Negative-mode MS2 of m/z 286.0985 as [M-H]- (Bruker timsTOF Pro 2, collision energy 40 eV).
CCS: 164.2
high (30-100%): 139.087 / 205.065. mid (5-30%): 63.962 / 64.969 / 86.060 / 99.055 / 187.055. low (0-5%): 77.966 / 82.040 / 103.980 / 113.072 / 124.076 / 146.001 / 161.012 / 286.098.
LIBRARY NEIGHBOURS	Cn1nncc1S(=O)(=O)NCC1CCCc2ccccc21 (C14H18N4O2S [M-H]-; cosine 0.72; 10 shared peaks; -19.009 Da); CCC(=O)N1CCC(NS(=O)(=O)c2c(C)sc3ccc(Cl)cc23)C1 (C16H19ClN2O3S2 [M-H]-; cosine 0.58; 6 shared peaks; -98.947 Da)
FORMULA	C10H17N5O3S
FRAGMENTS	205.065 C7H13N2O3S-; 139.087 C7H11N2O-; 99.055 C4H7N2O-
GROUPS	lactam, sulfonamide
SMILES	CC(C)N1CCC(NS(=O)(=O)c2cnnn2C)C1=O
NAME	1-methyl-N-[2-oxo-1-(propan-2-yl)pyrrolidin-3-yl]-1H-1,2,3-triazole-5-sulfonamide
